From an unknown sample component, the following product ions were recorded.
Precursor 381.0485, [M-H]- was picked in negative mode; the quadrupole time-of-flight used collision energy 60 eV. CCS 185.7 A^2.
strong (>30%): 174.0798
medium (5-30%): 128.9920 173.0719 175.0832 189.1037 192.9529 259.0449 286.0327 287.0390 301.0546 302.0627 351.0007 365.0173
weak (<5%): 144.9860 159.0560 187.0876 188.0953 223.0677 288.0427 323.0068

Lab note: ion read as [M-H]-, so M = 381.0485 + 1.0073 = 382.0558 Da.
Elemental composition C17H16ClFN2O3S (+0.9 ppm, RDBE 10), picked from 204 formulas within 10 ppm.
Main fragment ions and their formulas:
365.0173 C16H11ClFN2O3S-, loss of CH4
302.0627 C16H13FNO2S-, loss of CH2ClNO
286.0327 C15H9FNO2S-, loss of C2H6ClNO
192.9529 C6H3ClFO2S-, loss of C11H12N2O
189.1037 C11H13N2O-, loss of C6H2ClFO2S
174.0798 C10H10N2O-, loss of C7H5ClFO2S
128.9920 C6H3ClF-, loss of C11H12N2O3S
Fragment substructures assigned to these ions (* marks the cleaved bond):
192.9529 *S(=O)(=O)c1cc(F)cc(Cl)c1
189.1037 *Nc1ccc2c(c1)C(C)CC(=O)N2C
128.9920 *c1cc(F)cc(Cl)c1
Final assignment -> 3-chloro-N-(1,4-dimethyl-2-oxo-1,2,3,4-tetrahydroquinolin-6-yl)-5-fluorobenzene-1-sulfonamide, C17H16ClFN2O3S, c1(F)cc(Cl)cc(S(=O)(=O)Nc2ccc3c(c2)C(C)CC(=O)N3C)c1
